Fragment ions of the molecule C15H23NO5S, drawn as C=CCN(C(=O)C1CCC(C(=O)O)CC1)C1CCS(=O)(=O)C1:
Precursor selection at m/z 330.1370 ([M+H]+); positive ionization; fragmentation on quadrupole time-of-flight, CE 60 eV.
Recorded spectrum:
#Ion m/z	rel. int.
77.039	89
79.055	415
81.070	1000
96.081	35
112.112	28
CCS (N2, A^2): 176.4
